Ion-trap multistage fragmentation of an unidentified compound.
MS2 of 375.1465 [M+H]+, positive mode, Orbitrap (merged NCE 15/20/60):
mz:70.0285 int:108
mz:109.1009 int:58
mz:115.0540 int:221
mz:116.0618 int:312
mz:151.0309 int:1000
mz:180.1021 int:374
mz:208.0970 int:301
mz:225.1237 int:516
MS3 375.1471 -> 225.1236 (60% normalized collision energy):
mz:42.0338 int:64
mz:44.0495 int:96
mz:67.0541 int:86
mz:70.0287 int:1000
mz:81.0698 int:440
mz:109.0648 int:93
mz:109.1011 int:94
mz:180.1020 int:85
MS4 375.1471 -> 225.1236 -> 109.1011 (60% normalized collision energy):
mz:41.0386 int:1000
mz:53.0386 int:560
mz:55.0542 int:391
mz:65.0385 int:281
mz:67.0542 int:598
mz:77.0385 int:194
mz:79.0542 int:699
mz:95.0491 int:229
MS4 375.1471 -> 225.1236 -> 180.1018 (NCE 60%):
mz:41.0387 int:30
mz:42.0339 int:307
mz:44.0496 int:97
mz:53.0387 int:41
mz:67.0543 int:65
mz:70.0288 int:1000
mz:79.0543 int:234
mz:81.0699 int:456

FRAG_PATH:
C20H24ClN2O3+ -(C9H7Cl)-> C11H17N2O3+ -(CH3NO)-> C10H14NO2+
Molecular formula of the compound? C20H23ClN2O3
Annotation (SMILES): CC(C(=O)NC1CCc2cc(Cl)ccc21)N1C(=O)C2CCCCC2C1=O
